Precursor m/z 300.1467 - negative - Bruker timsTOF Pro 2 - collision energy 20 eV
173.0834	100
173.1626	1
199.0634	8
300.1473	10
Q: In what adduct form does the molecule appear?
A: [M-H]-
Q: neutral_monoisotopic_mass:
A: 301.1539
Q: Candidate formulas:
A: C15H19N5O2 (+0.3 ppm), C10H20ClN9 (+3.2 ppm), C7H24ClN9S (-8.0 ppm), C13H18F3N5 (+8.5 ppm); 23 CHNOPSFCl formulas within 10 ppm
Q: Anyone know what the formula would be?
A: C15H19N5O2
Q: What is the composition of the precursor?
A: C15H18N5O2-
Q: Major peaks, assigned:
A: 199.0634 C10H7N4O-, 173.0834 C9H9N4-
Q: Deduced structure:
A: O=C(NCc1nc(-c2ccccc2)n[nH]1)NCC1CCCO1
